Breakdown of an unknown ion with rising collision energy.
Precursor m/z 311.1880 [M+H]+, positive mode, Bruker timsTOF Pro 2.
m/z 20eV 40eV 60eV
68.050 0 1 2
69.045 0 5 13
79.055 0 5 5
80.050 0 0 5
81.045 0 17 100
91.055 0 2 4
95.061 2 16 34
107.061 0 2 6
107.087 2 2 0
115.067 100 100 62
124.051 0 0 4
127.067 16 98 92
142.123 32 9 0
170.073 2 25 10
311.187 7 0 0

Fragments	170.073 C7H9FN3O+, 142.123 C8H16NO+, 127.067 C6H8FN2+, 115.067 C5H8FN2+, 69.045 C3H5N2+
Formula	C15H23FN4O2
Smiles	O=C(NCc1cnn(CCF)c1)NC1CCC2(CC1)COC2
